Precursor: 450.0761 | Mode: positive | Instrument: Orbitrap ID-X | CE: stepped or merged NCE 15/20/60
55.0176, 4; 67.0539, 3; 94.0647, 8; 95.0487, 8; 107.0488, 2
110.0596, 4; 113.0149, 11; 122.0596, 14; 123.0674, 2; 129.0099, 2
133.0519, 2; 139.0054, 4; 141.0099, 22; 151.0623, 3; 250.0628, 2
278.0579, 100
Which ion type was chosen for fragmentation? [M+H]+. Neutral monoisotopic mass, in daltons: 449.0700. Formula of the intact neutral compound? C21H20ClNO6S. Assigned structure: COc1ccc(S(=O)(=O)C(CNC(=O)COc2ccc(Cl)cc2)c2ccco2)cc1.
